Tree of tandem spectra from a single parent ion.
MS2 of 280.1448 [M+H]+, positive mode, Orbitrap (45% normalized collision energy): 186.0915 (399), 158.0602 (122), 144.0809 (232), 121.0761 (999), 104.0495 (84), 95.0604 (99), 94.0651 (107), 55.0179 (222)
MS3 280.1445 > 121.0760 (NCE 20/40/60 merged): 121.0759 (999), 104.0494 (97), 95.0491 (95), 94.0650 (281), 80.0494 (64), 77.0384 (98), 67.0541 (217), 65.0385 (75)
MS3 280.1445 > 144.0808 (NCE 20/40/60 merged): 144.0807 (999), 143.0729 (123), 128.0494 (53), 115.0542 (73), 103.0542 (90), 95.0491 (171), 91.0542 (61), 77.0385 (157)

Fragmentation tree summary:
C17H18N3O+ -(C10H9NO)-> C7H9N2+
C17H18N3O+ -(C7H8N2O)-> C10H10N+
Question: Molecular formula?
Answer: C17H17N3O
Question: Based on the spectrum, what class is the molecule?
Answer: N-alkylindoles
Question: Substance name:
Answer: Ramosetron
Question: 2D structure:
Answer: Cn1cc(C(=O)C2CCc3nc[nH]c3C2)c2ccccc21
